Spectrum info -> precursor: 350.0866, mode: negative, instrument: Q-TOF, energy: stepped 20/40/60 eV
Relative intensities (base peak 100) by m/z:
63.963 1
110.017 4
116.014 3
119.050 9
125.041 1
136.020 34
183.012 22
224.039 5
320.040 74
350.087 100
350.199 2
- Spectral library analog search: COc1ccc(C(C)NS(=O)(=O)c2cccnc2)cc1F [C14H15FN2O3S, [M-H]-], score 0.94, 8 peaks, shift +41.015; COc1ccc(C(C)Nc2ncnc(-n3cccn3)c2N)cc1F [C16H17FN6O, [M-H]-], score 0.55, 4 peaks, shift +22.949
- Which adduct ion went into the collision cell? [M-H]-
- What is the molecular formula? C17H18FNO4S
- Best-matching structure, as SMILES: COc1ccc(C(C)NS(=O)(=O)c2ccc3c(c2)CCO3)cc1F
